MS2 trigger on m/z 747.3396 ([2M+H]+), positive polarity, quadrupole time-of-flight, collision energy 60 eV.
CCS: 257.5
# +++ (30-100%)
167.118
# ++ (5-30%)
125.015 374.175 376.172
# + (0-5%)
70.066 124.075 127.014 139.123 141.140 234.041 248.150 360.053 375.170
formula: C19H24ClN5O
fragments: 167.118 C9H15N2O+, 141.140 C8H17N2+, 125.015 C7H6Cl+
smiles: CN1CCC2(CCN(C(=O)Nc3cnn(Cc4ccc(Cl)cc4)c3)C2)C1
